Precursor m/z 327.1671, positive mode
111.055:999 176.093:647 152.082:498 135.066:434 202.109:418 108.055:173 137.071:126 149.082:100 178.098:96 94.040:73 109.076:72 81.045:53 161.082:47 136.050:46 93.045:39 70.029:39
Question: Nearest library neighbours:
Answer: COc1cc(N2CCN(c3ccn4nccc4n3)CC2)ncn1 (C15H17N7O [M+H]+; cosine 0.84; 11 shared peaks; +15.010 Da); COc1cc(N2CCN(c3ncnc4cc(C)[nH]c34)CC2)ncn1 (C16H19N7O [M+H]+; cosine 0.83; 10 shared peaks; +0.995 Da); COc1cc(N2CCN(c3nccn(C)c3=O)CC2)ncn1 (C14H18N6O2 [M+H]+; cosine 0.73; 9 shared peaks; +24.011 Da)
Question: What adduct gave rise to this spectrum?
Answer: [M+H]+
Question: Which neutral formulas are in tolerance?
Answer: C14H28ClFN2OS (+1.0 ppm), C7H19F5N8O (-1.1 ppm), C15H18N8O (-1.6 ppm), C14H22N4O5 (+2.5 ppm); 18 CHNOPSFCl formulas within 5 ppm
Question: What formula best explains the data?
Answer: C15H18N8O
Question: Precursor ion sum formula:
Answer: C15H19N8O+
Question: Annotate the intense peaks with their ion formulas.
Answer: 176.093 C8H10N5+; 152.082 C7H10N3O+; 111.055 C5H7N2O+
Question: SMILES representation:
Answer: COc1cc(N2CCN(c3nccn4c(C)nnc34)CC2)ncn1
Question: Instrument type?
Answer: Orbitrap ID-X
Question: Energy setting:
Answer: 60% (normalized)
